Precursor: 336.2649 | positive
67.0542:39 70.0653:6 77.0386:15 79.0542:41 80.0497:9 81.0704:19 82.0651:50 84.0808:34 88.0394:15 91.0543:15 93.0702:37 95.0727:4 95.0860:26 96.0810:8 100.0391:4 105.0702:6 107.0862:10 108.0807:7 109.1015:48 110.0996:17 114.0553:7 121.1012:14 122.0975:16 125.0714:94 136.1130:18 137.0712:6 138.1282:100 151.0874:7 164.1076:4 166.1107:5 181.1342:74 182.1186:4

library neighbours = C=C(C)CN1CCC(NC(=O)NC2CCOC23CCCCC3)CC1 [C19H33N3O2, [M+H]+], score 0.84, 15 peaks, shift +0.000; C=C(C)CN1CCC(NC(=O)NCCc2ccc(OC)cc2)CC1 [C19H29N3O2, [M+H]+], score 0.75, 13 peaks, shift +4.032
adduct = [M+H]+
neutral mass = 335.2573
formula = C19H33N3O2
precursor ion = C19H34N3O2+
fragments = 181.1342 C10H17N2O+, 138.1282 C9H16N+, 125.0714 C6H9N2O+
groups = alcohol, tertiary amine, urea, piperidine
smiles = C=C(C)CN1CCC(NC(=O)N2CCC3(O)CCCCC3C2)CC1
instrument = Bruker timsTOF Pro 2
collision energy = 60 eV
ccs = 185.1
